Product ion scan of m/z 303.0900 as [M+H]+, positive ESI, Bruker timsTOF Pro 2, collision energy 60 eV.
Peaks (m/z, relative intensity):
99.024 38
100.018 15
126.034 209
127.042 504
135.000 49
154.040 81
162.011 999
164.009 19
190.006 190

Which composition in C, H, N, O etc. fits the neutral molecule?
C16H15ClN2O2
Propose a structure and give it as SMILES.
C1C2CC2(CO)CN1C(=O)c1cc(Cl)cc2cccnc12
